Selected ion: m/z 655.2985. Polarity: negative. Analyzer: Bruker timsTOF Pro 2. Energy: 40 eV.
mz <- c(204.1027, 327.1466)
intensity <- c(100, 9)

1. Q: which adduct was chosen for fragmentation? [2M-H]-
2. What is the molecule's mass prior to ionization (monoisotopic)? 328.1535
3. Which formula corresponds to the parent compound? C17H20N4O3
4. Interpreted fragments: 327.1466 C17H19N4O3-, 204.1027 C12H14NO2-
5. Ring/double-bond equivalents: 10
6. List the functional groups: carboxylic acid, urea, benzene ring, piperidine, pyrazole
7. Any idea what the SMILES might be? C1CN(C(=O)Nc2cnn(C)c2)CCC1c1ccccc1C(=O)O
